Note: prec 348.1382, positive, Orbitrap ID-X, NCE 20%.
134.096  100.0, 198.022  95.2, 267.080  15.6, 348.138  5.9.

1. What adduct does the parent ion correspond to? [M+H]+
2. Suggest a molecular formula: C17H21N3O3S
3. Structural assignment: Cc1c(C(=O)N2CCCC2c2cccn2C)cccc1S(N)(=O)=O
